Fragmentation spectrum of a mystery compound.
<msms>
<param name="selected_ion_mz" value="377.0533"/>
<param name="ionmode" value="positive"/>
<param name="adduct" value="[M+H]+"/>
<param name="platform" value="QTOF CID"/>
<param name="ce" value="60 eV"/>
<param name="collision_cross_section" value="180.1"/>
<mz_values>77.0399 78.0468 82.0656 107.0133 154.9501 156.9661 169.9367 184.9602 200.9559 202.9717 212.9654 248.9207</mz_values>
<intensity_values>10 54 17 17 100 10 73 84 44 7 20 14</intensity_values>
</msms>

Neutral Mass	376.0456
Fragments	184.9602 C7H6BrO+; 169.9367 C6H3BrO+; 154.9501 C6H4Br+; 82.0656 C5H8N+; 78.0468 C6H6+
Formula	C14H21BrN2O3S
Groups	methoxy, secondary amine, sulfonamide, benzene ring, piperidine, aryl bromide
Smiles	CNCC1CCCN(S(=O)(=O)c2ccc(OC)c(Br)c2)C1
